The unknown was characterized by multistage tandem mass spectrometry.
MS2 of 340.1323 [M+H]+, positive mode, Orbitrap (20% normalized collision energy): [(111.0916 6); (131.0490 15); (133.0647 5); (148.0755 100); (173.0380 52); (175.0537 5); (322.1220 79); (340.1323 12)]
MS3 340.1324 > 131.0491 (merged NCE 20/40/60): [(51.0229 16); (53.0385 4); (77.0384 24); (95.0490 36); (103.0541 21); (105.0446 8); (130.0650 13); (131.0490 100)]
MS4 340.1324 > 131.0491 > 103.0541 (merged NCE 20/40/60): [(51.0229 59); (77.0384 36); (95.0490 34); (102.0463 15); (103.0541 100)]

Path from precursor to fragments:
C15H22N3O4S+ -(C6H15N3O3S)-> C9H7O+ -(CO)-> C8H7+
FORMULA: C15H21N3O4S
SMILES: n1(C)nc(C)c(S(=O)(=O)NCC2(O)CCCc3occc32)c1C
